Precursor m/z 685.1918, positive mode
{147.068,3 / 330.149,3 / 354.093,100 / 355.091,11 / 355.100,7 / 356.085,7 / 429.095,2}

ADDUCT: [2M+Na]+
NEUTRAL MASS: 331.1024
FORMULA: C13H21N3O3S2
INSTRUMENT: Bruker timsTOF Pro 2
COLLISION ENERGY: 20/40/60 eV combined
CCS: 237.0
